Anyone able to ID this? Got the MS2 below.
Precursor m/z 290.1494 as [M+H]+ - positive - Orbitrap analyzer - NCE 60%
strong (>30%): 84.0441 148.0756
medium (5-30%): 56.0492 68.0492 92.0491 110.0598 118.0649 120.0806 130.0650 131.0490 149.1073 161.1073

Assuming [M+H]+, subtracting the adduct gives 290.1494 - 1.0073 = 289.1421 Da for the neutral.
12 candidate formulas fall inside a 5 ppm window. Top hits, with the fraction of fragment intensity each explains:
C10H20ClN7O +1.2 ppm, 59%
C9H20N7O2P +1.8 ppm, 89%
C15H19N3O3 -1.8 ppm, 100%
C8H16FN9O2 +3.5 ppm, 100%
Coverage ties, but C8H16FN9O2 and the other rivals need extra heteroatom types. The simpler C15H19N3O3 is right (-1.8 ppm; RDBE 8).
Working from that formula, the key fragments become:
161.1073 C10H13N2+, loss of C5H7NO3
148.0756 C9H10NO+, loss of C6H10N2O2
131.0490 C9H7O+, loss of C6H13N3O2
130.0650 C9H8N+, loss of C6H12N2O3
120.0806 C8H10N+, loss of C7H10N2O3
110.0598 C6H8NO+, loss of C9H12N2O2
92.0491 C6H6N+, loss of C9H14N2O3
84.0441 C4H6NO+, loss of C11H14N2O2
56.0492 C3H6N+, loss of C12H14N2O3
Fragment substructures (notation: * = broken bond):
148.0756 *C1CCOC1c1cccnc1
110.0598 *OC(*)c1cccnc1
92.0491 *C(*)c1cccnc1
84.0441 *C1CCC(=O)N1
ID: CN(C(=O)C1CCC(=O)N1)C1CCOC1c1cccnc1  FORMULA: C15H19N3O3
Stereochemistry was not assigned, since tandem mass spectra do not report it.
